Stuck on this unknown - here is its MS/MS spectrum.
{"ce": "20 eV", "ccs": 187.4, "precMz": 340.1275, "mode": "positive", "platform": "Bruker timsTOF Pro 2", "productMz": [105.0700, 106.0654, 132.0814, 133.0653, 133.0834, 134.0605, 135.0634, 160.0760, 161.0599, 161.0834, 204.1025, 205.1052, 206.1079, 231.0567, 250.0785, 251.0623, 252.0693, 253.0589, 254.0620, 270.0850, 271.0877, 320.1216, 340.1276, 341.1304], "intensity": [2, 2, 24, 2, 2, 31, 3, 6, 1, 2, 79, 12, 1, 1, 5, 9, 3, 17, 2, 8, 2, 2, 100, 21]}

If [M+H]+ is correct, the neutral compound is 340.1275 - 1.0073 = 339.1202 Da.
Elemental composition C16H16F3N3O2 (+2.2 ppm, RDBE 9), picked from 64 formulas within 10 ppm.
What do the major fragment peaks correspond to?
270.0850 C12H11F3N3O+, loss of C4H6O
253.0589 C12H8F3N2O+, loss of C4H9NO
250.0785 C12H10F2N3O+, loss of C4H7FO
204.1025 C12H14NO2+, loss of C4H3F3N2
160.0760 C10H10NO+, loss of C6H7F3N2O
134.0605 C8H8NO+, loss of C8H9F3N2O
Observed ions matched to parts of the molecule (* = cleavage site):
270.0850 *NC(=O)c1ccc(Cn2ccc(C(F)(F)F)n2)cc1
253.0589 *C(=O)c1ccc(Cn2ccc(C(F)(F)F)n2)cc1
204.1025 *Cc1ccc(C(=O)NC2CC(O)C2)cc1
134.0605 *Cc1ccc(C(=O)N*)cc1
Verdict: O=C(NC1CC(O)C1)c1ccc(Cn2ccc(C(F)(F)F)n2)cc1 (formula C16H16F3N3O2).
